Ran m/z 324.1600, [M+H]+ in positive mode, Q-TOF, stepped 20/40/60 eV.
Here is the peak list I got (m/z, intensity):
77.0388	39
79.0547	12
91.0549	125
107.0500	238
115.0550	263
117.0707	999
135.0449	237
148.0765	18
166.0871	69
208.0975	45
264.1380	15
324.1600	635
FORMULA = C20H21NO3
SMILES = c1ccc2c(c1)C(CC(=O)N(C)Cc1ccc(C(=O)O)cc1)CC2
NAME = 4-{[2-(2,3-dihydro-1H-inden-1-yl)-N-methylacetamido]methyl}benzoic acid
